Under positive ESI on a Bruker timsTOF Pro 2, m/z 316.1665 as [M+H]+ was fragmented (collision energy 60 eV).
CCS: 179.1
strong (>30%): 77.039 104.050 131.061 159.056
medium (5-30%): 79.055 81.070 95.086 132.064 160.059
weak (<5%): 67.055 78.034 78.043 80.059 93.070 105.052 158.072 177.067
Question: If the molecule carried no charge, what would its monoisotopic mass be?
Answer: 315.1583
Question: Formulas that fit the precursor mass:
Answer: C12H24F3N3OS (0.0 ppm), C17H21N3O3 (+3.0 ppm), C12H27F2N3S2 (-7.1 ppm), C17H24ClF2N (+8.5 ppm); 34 CHNOPSFCl formulas within 10 ppm
Question: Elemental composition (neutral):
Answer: C17H21N3O3
Question: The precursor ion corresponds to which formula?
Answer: C17H22N3O3+
Question: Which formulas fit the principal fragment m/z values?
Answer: 159.056 C9H7N2O+; 131.061 C8H7N2+; 104.050 C7H6N+; 95.086 C7H11+; 81.070 C6H9+; 79.055 C6H7+; 77.039 C6H5+
Question: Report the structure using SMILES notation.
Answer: Cc1ccn2cc(C(=O)NC3(CC(=O)O)CCCCC3)nc2c1
Question: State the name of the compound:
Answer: 2-(1-{7-methylimidazo[1,2-a]pyridine-2-amido}cyclohexyl)acetic acid
